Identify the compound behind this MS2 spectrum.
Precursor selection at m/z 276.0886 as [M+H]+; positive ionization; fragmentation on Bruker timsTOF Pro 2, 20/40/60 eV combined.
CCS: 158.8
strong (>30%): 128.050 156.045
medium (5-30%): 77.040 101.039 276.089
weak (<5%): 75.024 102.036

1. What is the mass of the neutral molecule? 275.0807
2. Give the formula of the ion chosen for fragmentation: C15H10N5O+
3. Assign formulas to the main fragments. 128.050 C9H6N+, 77.040 C6H5+
4. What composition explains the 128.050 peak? C9H6N+
5. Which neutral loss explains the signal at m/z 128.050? C6H4N4O
6. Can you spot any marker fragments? 77.040 = phenyl
7. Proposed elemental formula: C15H9N5O
8. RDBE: 14
9. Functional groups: benzene ring; pyridine
10. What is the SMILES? c1cnc2c(-c3nc(-c4cnccn4)no3)cccc2c1
11. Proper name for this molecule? 8-[3-(pyrazin-2-yl)-1,2,4-oxadiazol-5-yl]quinoline
